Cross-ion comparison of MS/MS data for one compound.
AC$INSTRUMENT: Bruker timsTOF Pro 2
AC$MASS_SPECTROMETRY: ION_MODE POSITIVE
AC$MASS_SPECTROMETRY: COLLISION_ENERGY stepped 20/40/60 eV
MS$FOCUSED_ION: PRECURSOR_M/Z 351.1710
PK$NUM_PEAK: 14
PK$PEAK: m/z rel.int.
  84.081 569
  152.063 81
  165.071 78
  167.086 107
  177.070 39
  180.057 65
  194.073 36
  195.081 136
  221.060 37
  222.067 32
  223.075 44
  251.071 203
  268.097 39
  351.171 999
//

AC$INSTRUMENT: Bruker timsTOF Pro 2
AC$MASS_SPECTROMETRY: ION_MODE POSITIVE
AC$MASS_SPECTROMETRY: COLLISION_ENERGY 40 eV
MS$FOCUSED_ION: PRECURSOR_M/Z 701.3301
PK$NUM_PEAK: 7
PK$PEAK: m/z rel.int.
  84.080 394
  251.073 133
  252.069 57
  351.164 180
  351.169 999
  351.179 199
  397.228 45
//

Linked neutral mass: 350.1637 from 351.1710 as [M+H]+; 350.1614 from 701.3301 as [2M+H]+
{"formula": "C21H22N2O3", "fragments": "from the [2M+H]+ precursor, 351.169 C21H23N2O3+, 251.073 C16H11O3+, 84.080 C5H10N+", "smiles": "COc1ccccc1-c1cccc2cc(C(=O)NC3CCNCC3)oc12"}
